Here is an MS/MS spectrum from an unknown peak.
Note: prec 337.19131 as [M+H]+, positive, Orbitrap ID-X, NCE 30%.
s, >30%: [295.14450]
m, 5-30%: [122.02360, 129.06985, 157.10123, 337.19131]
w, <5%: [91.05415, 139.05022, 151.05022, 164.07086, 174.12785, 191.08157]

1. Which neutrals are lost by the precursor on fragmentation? C3H6 (propene) to 295.14450
2. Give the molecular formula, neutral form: C21H24N2O2
3. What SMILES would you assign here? CC(C)Oc1ccc(C(=O)N2CC3(CC(c4ccccc4)C3)C2)cn1
